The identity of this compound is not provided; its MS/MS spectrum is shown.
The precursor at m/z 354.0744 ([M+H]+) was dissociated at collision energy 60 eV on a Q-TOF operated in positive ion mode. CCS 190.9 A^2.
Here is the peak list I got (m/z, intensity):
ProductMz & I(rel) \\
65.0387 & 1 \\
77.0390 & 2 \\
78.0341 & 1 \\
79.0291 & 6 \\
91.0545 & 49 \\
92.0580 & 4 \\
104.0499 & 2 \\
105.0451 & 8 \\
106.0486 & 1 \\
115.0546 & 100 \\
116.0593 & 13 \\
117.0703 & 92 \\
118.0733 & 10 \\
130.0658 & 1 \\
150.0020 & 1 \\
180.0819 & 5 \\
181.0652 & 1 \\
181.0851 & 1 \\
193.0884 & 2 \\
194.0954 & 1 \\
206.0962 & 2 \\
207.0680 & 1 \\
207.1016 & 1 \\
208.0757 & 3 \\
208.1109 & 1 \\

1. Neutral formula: C18H15N3OS2
2. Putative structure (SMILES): O=C(Nc1ccc(Sc2nncs2)cc1)C1(c2ccccc2)CC1
